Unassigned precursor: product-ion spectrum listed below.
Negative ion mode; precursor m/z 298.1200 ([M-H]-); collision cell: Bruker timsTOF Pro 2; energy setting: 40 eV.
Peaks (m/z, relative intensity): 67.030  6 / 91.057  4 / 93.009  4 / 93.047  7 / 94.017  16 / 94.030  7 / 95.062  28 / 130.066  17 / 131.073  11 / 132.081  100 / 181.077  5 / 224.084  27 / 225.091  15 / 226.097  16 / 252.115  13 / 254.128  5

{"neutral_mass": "299.1270", "precursor_ion": "C16H16N3O3-", "fragments": "224.084 C13H10N3O-, 132.081 C9H10N-, 95.062 C5H7N2-", "formula": "C16H17N3O3", "rdbe": "10", "groups": "carboxylic acid; amide; benzene ring; pyrazole", "smiles": "CCn1cc(C(=O)Nc2ccc(C3CC3C(=O)O)cc2)cn1"}
